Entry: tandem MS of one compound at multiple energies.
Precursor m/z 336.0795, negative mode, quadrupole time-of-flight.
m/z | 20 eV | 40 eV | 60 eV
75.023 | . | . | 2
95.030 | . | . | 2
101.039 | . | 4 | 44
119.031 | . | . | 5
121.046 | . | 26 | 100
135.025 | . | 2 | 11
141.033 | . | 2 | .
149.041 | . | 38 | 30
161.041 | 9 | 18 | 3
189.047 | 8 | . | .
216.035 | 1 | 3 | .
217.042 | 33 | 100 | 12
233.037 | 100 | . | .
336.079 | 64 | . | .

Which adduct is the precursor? [M-H]-. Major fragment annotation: 161.041 C10H6FO-, 149.041 C9H6FO-, 135.025 C8H4FO-, 121.046 C8H6F-, 101.039 C8H5-. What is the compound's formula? C18H12FN3O3. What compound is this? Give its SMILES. Cc1c(C(=O)Nc2nonc2-c2ccccc2)oc2ccc(F)cc12.
